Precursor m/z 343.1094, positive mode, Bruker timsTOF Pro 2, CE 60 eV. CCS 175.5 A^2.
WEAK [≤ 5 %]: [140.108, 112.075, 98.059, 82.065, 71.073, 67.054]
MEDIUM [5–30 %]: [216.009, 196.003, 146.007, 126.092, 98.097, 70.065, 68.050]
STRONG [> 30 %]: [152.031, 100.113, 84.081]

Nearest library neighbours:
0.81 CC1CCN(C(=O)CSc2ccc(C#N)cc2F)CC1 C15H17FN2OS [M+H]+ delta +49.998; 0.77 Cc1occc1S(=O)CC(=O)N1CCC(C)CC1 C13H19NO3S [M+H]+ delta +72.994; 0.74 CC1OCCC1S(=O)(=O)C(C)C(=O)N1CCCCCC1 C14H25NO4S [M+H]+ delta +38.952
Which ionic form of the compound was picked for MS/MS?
[M+H]+
Formula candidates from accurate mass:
C16H17F3N2OS (+2.2 ppm), C9H14F4N8S (+6.7 ppm), C11H20F2N4O2S2 (+7.5 ppm), C12H20ClFN2O6 (+8.0 ppm); 90 CHNOPSFCl formulas within 10 ppm
Predicted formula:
C16H17F3N2OS
Functional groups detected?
amide, nitrile, thioether, benzene ring, piperidine, trifluoromethyl
Output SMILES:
CC1CCN(C(=O)CSc2ccc(C#N)c(C(F)(F)F)c2)CC1
Compound:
4-{[2-(4-methylpiperidin-1-yl)-2-oxoethyl]sulfanyl}-2-(trifluoromethyl)benzonitrile
